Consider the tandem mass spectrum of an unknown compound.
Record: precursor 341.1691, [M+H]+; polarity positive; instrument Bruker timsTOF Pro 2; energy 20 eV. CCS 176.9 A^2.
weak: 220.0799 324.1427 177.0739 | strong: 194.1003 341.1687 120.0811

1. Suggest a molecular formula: C20H24N2OS
2. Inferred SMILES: N1(C(=O)C(N)Cc2ccccc2)CCC(CSc2ccccc2)C1
